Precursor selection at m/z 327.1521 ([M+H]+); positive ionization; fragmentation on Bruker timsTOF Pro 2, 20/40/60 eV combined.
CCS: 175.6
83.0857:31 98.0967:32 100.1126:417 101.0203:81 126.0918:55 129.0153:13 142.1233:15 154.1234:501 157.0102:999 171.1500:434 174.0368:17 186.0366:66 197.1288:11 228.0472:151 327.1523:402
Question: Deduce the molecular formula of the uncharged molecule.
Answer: C16H20F2N2O3
Question: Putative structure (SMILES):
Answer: O=C(NCCC(=O)N1CCCCCC1)c1c(O)cc(F)cc1F
